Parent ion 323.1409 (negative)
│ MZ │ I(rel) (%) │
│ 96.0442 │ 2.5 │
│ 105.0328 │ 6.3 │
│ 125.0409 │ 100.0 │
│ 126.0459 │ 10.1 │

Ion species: [M-H]-. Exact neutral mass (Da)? 324.1485. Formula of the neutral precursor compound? C16H21FN2O4. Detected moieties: amide, alcohol, benzene ring, piperidine, aryl fluoride. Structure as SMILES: Cc1ccc(F)c(OCC(=O)N2CCCC(O)(CC(N)=O)C2)c1. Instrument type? Bruker timsTOF Pro 2. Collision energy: 60 eV. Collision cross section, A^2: 182.9.
